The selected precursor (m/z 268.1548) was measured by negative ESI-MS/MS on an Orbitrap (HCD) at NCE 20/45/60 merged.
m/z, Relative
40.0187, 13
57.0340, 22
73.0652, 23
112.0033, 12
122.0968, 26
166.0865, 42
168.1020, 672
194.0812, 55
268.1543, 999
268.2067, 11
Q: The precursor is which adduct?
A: [M-H]-
Q: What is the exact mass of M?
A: 269.1627
Q: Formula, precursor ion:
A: C14H22NO4-
Q: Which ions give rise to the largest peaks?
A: 194.0812 C10H12NO3-; 168.1020 C9H14NO2-; 166.0865 C9H12NO2-
Q: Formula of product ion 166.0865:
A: C9H12NO2-
Q: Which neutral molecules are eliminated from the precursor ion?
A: C5H8O2 (a Boc group, as isobutene + CO2) to 168.1020
Q: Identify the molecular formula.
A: C14H23NO4
Q: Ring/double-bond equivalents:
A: 4
Q: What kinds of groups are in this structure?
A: carboxylic acid, carbamate, pyrrolidine
Q: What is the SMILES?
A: C1CCCC2C1CC(C(=O)O)N2C(=O)OC(C)(C)C
